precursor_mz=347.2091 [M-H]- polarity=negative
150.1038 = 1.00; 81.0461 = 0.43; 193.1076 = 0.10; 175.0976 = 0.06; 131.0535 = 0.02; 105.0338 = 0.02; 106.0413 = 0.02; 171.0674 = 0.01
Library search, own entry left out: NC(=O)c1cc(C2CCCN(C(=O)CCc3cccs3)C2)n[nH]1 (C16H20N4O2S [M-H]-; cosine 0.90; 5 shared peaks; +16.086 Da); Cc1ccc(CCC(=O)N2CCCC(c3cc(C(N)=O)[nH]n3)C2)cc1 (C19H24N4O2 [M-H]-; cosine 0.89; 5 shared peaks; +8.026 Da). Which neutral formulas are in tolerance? C18H28N4O3 (+0.7 ppm), C11H28N10OS (-1.3 ppm), C13H29ClN8O (+3.1 ppm), C16H33N2O4P (-4.1 ppm); 21 CHNOPSFCl formulas within 10 ppm. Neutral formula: C18H28N4O3. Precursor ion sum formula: C18H27N4O3-. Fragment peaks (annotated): 193.1076 C9H13N4O-; 150.1038 C8H12N3-; 81.0461 C4H5N2-. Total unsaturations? 7. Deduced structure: CC1CCCC(OCC(=O)N2CCCC(c3cc(C(N)=O)[nH]n3)C2)C1. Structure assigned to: 3-(1-{2-[(3-methylcyclohexyl)oxy]acetyl}piperidin-3-yl)-1H-pyrazole-5-carboxamide. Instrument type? Bruker timsTOF Pro 2. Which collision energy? 60 eV. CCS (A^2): 186.0.
